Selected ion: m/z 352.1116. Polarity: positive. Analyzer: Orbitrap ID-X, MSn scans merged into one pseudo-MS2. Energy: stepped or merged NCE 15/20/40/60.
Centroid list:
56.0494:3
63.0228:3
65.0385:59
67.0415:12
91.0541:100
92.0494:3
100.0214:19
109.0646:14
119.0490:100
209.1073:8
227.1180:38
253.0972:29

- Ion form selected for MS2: [M+H]+
- Anyone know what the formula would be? C19H17N3O2S
- Proposed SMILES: Cc1ccccc1C(=O)Nc1ccccc1NC(=O)Nc1cccs1
